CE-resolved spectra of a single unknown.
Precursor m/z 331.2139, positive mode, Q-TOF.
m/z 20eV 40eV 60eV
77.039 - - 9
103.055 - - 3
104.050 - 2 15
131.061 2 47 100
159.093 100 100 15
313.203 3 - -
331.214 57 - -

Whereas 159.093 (C10H11N2+) is the most intense fragment under gentle conditions, 131.061 (C8H7N2+) prevails under harsh ones.
Name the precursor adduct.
[M+H]+
Anyone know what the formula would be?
C18H26N4O2
Enter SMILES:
CCn1nc(CN2CCCC(O)(CC(=O)NC)C2)c2ccccc21
